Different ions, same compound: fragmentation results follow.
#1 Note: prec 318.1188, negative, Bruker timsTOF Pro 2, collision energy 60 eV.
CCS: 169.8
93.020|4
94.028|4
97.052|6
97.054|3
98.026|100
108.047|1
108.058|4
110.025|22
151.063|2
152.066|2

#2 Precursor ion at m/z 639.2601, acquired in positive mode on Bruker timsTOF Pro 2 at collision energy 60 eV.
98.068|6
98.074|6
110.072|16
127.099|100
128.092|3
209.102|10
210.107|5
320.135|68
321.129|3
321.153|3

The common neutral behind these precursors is 319.1261 from 318.1188 as [M-H]-; 319.1264 from 639.2601 as [2M+H]+.
Question: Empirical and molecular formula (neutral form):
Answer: C12H16F3N5O2
Question: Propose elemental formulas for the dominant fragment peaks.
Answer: from the [M-H]- precursor, 110.025 C5H4NO2-; 98.026 C4H4NO2-; 97.052 C3H5N4-; 94.028 C5H4NO-; 93.020 C3HN4-
Question: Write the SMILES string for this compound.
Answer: CCn1cnnc1CNC(=O)C1CC(=O)N(CC(F)(F)F)C1
